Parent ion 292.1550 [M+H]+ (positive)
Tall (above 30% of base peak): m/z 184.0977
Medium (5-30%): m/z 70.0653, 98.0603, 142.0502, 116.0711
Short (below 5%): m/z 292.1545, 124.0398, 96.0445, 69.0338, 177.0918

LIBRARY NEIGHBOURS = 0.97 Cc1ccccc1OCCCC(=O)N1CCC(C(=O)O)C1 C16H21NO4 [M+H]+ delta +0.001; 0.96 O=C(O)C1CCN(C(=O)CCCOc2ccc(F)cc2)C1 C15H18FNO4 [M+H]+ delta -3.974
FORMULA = C16H21NO4
DIAGNOSTIC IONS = 70.0653 = pyrrolinium (proline/pyrrolidine immonium)
RDBE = 7
GROUPS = carboxylic acid, amide, benzene ring, pyrrolidine
SMILES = Cc1cccc(OCCCC(=O)N2CCC(C(=O)O)C2)c1
NAME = 1-[4-(3-methylphenoxy)butanoyl]pyrrolidine-3-carboxylic acid
INSTRUMENT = Bruker timsTOF Pro 2
COLLISION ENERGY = 20/40/60 eV combined
CCS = 172.7
